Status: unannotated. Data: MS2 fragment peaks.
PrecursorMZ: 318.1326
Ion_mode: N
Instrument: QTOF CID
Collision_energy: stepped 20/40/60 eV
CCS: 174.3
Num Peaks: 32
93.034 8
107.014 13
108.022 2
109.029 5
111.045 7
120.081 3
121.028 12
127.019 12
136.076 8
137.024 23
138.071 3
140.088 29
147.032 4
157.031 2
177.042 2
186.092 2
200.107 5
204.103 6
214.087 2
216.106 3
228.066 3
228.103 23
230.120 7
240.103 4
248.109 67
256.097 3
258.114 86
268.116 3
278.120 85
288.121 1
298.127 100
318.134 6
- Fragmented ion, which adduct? [M-H]-
- Which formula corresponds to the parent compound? C15H20F3NO3
- Tentative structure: Cc1cc(CO)oc1C(=O)NC1CCCCC1CC(F)(F)F
- Known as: 5-(hydroxymethyl)-3-methyl-N-[(1S,2S)-2-(2,2,2-trifluoroethyl)cyclohexyl]furan-2-carboxamide
